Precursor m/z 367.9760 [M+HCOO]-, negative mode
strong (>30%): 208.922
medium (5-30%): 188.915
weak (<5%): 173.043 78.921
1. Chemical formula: C11H9BrF3NO2
2. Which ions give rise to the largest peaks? 208.922 C6HBrF3-
3. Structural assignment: c1(F)c(Br)cc(F)c(C(=O)NC2CCOC2)c1F
4. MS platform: Bruker timsTOF Pro 2
5. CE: 20/40/60 eV combined
